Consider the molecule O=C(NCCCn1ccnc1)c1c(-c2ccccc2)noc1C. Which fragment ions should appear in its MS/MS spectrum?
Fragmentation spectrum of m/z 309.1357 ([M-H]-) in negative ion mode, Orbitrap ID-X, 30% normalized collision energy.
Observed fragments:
TALL (30-100%): 158.0602 82.0292 | MEDIUM (5-30%): 116.0499 67.0295 309.1346 | SHORT (0-5%): 150.0665 131.0495 55.0183
